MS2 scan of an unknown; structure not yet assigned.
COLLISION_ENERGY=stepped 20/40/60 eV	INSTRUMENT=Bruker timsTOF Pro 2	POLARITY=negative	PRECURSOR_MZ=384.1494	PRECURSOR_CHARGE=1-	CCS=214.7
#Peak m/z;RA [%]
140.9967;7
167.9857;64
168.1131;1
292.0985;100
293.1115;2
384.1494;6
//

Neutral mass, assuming [M-H]-: 384.1494 + 1.0073 = 385.1567 Da.
Formula: C21H24ClN3O2, +2.5 ppm, RDBE 11 (one of 83 candidates at 10 ppm).
Assigned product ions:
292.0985 C15H17ClN2O2-, loss of C6H6N
167.9857 C7H3ClNO2-, loss of C14H20N2
Hence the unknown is O=C(CC1CC2CCC(C1)N2)Nc1ccc(OCc2cccnc2)c(Cl)c1, corresponding to C21H24ClN3O2.
